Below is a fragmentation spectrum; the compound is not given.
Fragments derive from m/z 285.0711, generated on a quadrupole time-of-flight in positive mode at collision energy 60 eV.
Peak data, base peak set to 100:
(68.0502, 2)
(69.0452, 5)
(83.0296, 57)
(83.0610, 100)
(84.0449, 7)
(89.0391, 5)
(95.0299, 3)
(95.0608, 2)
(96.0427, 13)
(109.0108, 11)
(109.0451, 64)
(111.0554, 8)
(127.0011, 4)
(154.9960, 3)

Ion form [M+H]+; neutral M computed as 285.0711 - 1.0073 = 284.0638.
Formula: C12H13FN2O3S, +2.6 ppm, RDBE 7 (one of 46 candidates at 10 ppm).
How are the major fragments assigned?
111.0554 C5H7N2O+, loss of C7H7FO2S
109.0451 C7H6F+, loss of C5H8N2O3S; fluorobenzyl
109.0108 C6H5S+, loss of C6H9FN2O3
96.0427 C5H6NO+, loss of C7H8FNO2S
89.0391 C7H5+, loss of C5H9FN2O3S
84.0449 C4H6NO+, loss of C8H8FNO2S
83.0610 C4H7N2+, loss of C8H7FO3S
Structure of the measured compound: 3-fluoro-2-methyl-N-[(4-methyl-1,3-oxazol-5-yl)methyl]benzene-1-sulfonamide, C12H13FN2O3S, Cc1ncoc1CNS(=O)(=O)c1cccc(F)c1C.
